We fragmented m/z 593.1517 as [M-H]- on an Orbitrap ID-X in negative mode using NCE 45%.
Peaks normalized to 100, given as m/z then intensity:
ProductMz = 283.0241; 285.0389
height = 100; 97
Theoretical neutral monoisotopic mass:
594.1585
Elemental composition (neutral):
C27H30O15
Peak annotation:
283.0241 C15H7O6-
What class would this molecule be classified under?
Phenylpropanoids and polyketides > Flavonoids > Flavonoid glycosides
Biosynthetic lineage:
Shikimates and Phenylpropanoids; Flavonoids
Best-matching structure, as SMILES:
CC1OC(Oc2cc(O)c3c(=O)c(OC4OC(CO)C(O)C(O)C4O)c(-c4ccc(O)cc4)oc3c2)C(O)C(O)C1O
Known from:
Vicia faba, Arabidopsis thaliana, among others
